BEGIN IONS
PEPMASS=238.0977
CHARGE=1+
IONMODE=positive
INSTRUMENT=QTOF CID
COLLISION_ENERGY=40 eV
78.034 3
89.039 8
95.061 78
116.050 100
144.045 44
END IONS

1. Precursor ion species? [M+H]+
2. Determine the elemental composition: C14H11N3O
3. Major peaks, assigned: 144.045 C9H6NO+, 116.050 C8H6N+, 95.061 C5H7N2+, 78.034 C5H4N+
4. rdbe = 11
5. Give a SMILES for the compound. c1cc(NC(=O)c2cccc3cc[nH]c23)ccn1
